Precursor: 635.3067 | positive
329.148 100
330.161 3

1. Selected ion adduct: [2M+Na]+
2. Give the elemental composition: C16H22N2O4
3. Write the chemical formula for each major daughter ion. 329.148 C16H22N2NaO4+
4. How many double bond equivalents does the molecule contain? 7
5. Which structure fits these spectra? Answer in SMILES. O=C(NCC1COCCO1)N1CCOC(c2ccccc2)C1
6. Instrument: Bruker timsTOF Pro 2
7. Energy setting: 60 eV
8. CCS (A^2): 247.8
